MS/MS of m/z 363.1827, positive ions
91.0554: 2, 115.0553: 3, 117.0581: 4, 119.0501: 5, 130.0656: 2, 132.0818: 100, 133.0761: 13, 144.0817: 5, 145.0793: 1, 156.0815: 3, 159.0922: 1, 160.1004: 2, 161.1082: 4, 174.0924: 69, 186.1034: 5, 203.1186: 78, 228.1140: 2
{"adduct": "[M+H]+", "candidate_formulas": "C21H22N4O2 (+3.2 ppm), C11H28F2N6OS2 (+5.6 ppm), C9H28FN8O2PS (-6.4 ppm); 64 CHNOPSFCl formulas within 10 ppm", "formula": "C21H22N4O2", "fragments": "203.1186 C12H15N2O+; 186.1034 C11H12N3+; 174.0924 C11H12NO+; 161.1082 C10H13N2+; 144.0817 C10H10N+; 133.0761 C8H9N2+; 132.0818 C9H10N+; 119.0501 C8H7O+", "smiles": "CC(=O)Nc1cccc2c1CCN(Cc1noc(-c3ccccc3C)n1)C2", "instrument": "Bruker timsTOF Pro 2", "collision_energy": "40 eV", "ccs": "193.2"}
